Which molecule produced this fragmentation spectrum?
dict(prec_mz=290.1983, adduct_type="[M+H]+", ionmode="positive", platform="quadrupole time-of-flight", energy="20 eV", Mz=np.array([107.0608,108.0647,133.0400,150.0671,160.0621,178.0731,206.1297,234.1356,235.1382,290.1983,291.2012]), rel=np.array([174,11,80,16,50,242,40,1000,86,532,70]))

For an [M+H]+ ion, the uncharged species has mass 290.1983 - 1.0073 = 289.1910 Da.
Got 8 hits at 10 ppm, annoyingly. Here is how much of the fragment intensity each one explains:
C12H24FN5O2 -1.3 ppm, 1%
C15H23N5O +2.6 ppm, 91%
C15H31NS2 +4.3 ppm, 57%
C10H23F4N5 +7.1 ppm, 0%
C14H27NO5 +7.3 ppm, 0%
Fragment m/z 160.0621 (C7H6N5+) is derivable from C15H23N5O only; C15H31NS2 lacks the atoms for it.
Formula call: C15H23N5O | +2.6 ppm | RDBE 7
Interpreting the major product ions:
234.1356 C11H16N5O+, loss of C4H8
178.0731 C7H8N5O+, loss of C8H16
160.0621 C7H6N5+, loss of C8H18O
Cleavage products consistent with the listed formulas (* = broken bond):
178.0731 *N(*)C(=O)c1cnc2c(c1)nnn2C
With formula C15H23N5O, the structure that explains the spectrum is CCC(C)N(C(=O)c1cnc2c(c1)nnn2C)C(C)CC.
